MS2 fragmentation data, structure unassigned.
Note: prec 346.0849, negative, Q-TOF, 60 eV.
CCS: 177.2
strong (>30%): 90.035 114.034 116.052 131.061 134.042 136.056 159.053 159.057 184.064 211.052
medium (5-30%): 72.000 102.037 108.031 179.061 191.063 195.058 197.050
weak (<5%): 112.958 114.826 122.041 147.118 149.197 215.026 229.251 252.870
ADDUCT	[M-H]-
NEUTRAL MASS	347.0917
FRAGMENTS	195.058 C9H8FN2O2-, 191.063 C10H8FN2O-, 159.057 C9H7N2O-, 136.056 C8H7FN-, 134.042 C8H5FN-, 131.061 C8H7N2-, 114.034 C8H4N-, 90.035 C6H4N-
FORMULA	C16H14FN3O5
RDBE	11
SMILES	O=C(O)c1ccc(CNC(=O)c2cc(N3CCNC3=O)ccc2F)o1
